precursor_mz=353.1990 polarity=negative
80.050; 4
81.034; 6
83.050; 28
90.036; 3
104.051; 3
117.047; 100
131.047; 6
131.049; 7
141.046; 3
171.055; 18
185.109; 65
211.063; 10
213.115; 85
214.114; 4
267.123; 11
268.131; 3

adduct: [M-H]-
formula: C20H26N4O2
fragments: 213.115 C12H13N4-, 211.063 C11H7N4O-, 131.049 C9H7O-, 104.051 C7H6N-, 90.036 C6H4N-, 83.050 C5H7O-, 81.034 C5H5O-, 80.050 C5H6N-
groups: amide; benzene ring
smiles: c1(NC(=O)C(C)OC2CCCC2)ccc(-c2nnc3n2CCCC3)cc1
instrument: Bruker timsTOF Pro 2
collision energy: 60 eV
ccs: 203.5
